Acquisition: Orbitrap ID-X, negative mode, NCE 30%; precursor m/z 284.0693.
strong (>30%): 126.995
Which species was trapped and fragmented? [M-H]-
What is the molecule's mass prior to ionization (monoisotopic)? 285.0768
What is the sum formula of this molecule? C13H16ClNO4
Which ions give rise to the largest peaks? 126.995 C6H4ClO-
How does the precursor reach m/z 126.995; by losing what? C7H11NO3
Anyone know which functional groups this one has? carboxylic acid; tertiary amine; benzene ring; morpholine; aryl chloride
Write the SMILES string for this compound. N1(CCOc2ccc(C(=O)O)cc2Cl)CCOCC1
